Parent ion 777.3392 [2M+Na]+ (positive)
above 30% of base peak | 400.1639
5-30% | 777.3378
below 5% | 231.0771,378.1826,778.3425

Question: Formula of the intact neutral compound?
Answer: C22H23N3O3
Question: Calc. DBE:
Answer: 13
Question: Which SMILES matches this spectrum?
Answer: CC1C(C)c2ccccc2N1C(=O)Cn1c(=O)c(=O)n(CC)c2ccccc21
Question: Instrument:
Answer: Bruker timsTOF Pro 2
Question: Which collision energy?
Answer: stepped 20/40/60 eV
Question: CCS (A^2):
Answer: 265.1
